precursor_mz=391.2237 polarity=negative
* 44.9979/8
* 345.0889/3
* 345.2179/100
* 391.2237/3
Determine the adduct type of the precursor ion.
[M+HCOO]-
Candidate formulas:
C18H32F2N2S (+0.2 ppm), C20H30N2O3 (-0.4 ppm), C15H31ClN6O (+2.1 ppm), C17H31FN2O4 (-3.7 ppm), C20H33ClF2 (+4.7 ppm); 10 CHNOPSFCl formulas within 5 ppm
Which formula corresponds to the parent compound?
C20H30N2O3
Assign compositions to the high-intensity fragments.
345.2179 C20H29N2O3-
What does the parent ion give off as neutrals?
CH2O2 (formic acid from the adduct) to 345.2179
Write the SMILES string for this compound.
O=C(NC1COCC1NC(=O)C1CCC=CCC1)C1CCC=CCC1
Which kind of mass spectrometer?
Orbitrap ID-X
Collision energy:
NCE 15%
